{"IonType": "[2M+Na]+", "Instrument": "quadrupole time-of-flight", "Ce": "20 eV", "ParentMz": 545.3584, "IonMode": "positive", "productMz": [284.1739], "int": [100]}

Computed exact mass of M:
261.1841
What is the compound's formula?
C15H23N3O
Can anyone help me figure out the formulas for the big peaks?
284.1739 C15H23N3NaO+
What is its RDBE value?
6
